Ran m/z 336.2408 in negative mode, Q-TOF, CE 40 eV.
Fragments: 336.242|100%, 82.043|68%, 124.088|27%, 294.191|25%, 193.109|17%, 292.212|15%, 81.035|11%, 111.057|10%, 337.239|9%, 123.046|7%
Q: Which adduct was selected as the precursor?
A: [M-H]-
Q: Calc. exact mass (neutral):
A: 337.2478
Q: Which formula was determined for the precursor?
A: C17H30N5O2-
Q: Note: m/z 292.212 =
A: C15H26N5O-
Q: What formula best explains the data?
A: C17H31N5O2
Q: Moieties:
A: alcohol; tertiary amine; piperazine; pyrazole
Q: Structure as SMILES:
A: N(C(=O)CN1CCN(CC(C)O)C(CC)C1)=c1cc[nH]n1CCC
